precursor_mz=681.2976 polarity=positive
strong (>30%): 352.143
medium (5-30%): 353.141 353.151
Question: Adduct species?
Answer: [2M+Na]+
Question: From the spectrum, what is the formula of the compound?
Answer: C18H20FN3O2
Question: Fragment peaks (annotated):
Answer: 352.143 C18H20FN3NaO2+
Question: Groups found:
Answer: amide; urea; benzene ring; aryl fluoride
Question: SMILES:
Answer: CC(C)NC(=O)NCc1cccc(NC(=O)c2cccc(F)c2)c1
Question: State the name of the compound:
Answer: 3-fluoro-N-[3-({[(propan-2-yl)carbamoyl]amino}methyl)phenyl]benzamide
Question: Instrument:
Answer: Bruker timsTOF Pro 2
Question: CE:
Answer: 40 eV
Question: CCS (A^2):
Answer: 249.6
